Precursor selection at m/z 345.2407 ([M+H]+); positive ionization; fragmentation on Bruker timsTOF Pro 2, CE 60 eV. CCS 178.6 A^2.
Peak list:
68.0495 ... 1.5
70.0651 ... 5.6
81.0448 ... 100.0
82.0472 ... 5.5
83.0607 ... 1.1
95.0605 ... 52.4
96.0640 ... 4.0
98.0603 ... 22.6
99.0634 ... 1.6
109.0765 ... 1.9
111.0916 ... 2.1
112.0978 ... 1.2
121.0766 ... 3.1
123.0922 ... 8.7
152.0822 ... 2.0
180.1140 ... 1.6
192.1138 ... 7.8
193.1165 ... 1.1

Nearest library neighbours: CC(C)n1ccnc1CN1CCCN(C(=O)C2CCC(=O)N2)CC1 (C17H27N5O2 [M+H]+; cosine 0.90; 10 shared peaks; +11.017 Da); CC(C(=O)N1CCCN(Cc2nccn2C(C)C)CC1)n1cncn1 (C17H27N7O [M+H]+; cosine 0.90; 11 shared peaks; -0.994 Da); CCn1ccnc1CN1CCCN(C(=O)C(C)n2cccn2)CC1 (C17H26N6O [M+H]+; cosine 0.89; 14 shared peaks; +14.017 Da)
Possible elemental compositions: C15H29FN6O2 (-0.5 ppm), C18H28N6O (+2.8 ppm), C12H30F2N6O3 (-3.8 ppm), C20H37ClS (+8.6 ppm); 17 CHNOPSFCl formulas within 10 ppm
Which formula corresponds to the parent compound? C18H28N6O
Peak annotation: 98.0603 C5H8NO+, 95.0605 C5H7N2+, 81.0448 C4H5N2+
Report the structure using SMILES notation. Cc1cnn(CC(=O)N2CCCN(Cc3nccn3C(C)C)CC2)c1
